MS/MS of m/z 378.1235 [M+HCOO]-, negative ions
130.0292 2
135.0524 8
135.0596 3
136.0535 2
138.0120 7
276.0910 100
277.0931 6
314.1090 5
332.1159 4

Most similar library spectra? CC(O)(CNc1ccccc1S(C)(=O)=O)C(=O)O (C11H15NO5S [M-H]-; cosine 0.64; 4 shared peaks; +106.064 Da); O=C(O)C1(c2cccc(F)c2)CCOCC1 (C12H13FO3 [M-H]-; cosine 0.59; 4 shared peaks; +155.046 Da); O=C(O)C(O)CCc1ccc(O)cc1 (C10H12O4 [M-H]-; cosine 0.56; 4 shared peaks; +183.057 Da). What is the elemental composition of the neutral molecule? C17H20ClN3O2. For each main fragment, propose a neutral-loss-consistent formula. 314.1090 C17H17ClN3O-; 276.0910 C14H15ClN3O-; 138.0120 C7H5ClN-. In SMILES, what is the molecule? c1(C2C(O)CCN2C(=O)Cc2c(C)n[nH]c2C)ccc(Cl)cc1. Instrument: Bruker timsTOF Pro 2. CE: 40 eV. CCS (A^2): 183.0.
